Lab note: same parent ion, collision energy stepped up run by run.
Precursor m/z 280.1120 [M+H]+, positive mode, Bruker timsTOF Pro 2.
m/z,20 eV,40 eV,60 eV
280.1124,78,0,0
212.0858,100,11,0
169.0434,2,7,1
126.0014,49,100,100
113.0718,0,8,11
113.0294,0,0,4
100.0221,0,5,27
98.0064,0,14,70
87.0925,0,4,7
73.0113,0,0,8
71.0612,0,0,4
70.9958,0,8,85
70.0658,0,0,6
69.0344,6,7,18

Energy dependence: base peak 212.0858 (C9H14N3OS+) at low CE -> 126.0014 (C5H4NOS+) at high CE.
{"formula": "C13H17N3O2S", "smiles": "Cc1ncsc1C(=O)N1CCN(C(=O)C2CC2)CC1"}
